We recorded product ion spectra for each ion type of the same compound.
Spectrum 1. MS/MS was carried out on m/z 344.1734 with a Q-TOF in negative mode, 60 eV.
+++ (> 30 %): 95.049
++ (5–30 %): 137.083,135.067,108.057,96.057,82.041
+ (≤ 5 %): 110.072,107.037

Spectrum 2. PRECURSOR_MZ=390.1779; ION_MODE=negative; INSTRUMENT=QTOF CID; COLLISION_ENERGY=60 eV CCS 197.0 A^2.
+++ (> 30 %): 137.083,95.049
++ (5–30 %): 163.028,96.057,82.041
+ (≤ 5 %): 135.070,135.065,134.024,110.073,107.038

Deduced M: 345.1807 from 344.1734 as [M-H]-; 345.1797 from 390.1779 as [M+HCOO]-.
Which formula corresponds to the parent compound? C17H23N5O3
Fragment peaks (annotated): from the [M-H]- precursor, 137.083 C6H9N4-, 135.067 C6H7N4-, 96.057 C4H6N3-, 95.049 C6H7O-, 82.041 C3H4N3-
Inferred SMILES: CCOc1cc(CNC(=O)N2CCn3nc(C)nc3C2)ccc1OC
Which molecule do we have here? N-[(3-ethoxy-4-methoxyphenyl)methyl]-2-methyl-5H,6H,7H,8H-[1,2,4]triazolo[1,5-a]pyrazine-7-carboxamide
